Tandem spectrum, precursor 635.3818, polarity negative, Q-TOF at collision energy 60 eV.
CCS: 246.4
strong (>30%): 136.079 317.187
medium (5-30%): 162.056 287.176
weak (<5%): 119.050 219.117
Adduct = [2M-H]-
Formula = C18H26N2O3
Smiles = C(C)(NC(=O)NC1CCOC12CCCCC2)c1cccc(O)c1
